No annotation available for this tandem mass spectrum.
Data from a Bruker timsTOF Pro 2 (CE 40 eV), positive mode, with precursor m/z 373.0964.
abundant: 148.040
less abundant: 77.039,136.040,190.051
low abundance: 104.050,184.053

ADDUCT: [M+H]+
FORMULA: C19H17ClN2O4
SMILES: CC1CN(C(=O)CCn2c(=O)oc3ccccc32)c2cc(Cl)ccc2O1
NAME: 3-[3-(6-chloro-2-methyl-3,4-dihydro-2H-1,4-benzoxazin-4-yl)-3-oxopropyl]-2,3-dihydro-1,3-benzoxazol-2-one
